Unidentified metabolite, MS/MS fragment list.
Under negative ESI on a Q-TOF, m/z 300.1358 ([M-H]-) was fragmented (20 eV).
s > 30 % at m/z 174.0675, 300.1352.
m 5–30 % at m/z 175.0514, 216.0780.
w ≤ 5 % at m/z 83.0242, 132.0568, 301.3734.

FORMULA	C16H19N3O3
SMILES	o1nc(CC(=O)Nc2ccccc2)nc1CC1(O)CCCC1
NAME	2-{5-[(1-hydroxycyclopentyl)methyl]-1,2,4-oxadiazol-3-yl}-N-phenylacetamide
